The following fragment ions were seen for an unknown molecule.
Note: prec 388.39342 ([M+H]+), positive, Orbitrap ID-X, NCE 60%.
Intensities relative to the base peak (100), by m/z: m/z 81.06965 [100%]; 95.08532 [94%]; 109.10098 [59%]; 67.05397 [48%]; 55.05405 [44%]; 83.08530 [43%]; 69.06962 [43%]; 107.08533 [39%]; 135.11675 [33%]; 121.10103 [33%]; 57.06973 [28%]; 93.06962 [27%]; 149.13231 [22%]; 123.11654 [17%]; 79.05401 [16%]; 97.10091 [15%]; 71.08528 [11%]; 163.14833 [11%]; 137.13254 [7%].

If [M+H]+ is correct, the neutral compound is 388.39342 - 1.0073 = 387.3861 Da.
For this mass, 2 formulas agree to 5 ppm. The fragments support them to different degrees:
C27H49N -0.9 ppm, 100%
C24H50FNO -3.9 ppm, 6%
Taking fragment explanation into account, C27H49N ranks highest (-0.9 ppm; RDBE 4).
The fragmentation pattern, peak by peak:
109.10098 C8H13+, loss of C19H37N
95.08532 C7H11+, loss of C20H39N
81.06965 C6H9+, loss of C21H41N
67.05397 C5H7+, loss of C22H43N
55.05405 C4H7+, loss of C23H43N
Substructure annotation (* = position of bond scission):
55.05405 *CC(C)C
ID: CC(C)CCCC(C)C1CCC2C3CCC4CC(N)CCC4(C)C3CCC12C  FORMULA: C27H49N
